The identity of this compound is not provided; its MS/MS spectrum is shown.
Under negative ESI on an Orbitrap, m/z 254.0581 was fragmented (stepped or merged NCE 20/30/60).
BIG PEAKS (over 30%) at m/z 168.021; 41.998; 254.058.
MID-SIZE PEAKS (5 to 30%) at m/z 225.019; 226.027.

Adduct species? [M-H]-. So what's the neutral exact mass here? 255.0662. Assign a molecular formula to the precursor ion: C12H13ClNO3-. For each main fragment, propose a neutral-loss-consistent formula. 226.027 C10H9ClNO3-; 225.019 C10H8ClNO3-; 168.021 C8H7ClNO-; 41.998 CNO-. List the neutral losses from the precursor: C2H4 (ethylene) to 226.027. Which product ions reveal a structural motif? 41.998 = cyanate. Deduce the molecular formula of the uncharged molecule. C12H14ClNO3. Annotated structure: Cc1cc(Cl)ccc1C(=O)NC(C)CC(=O)O.
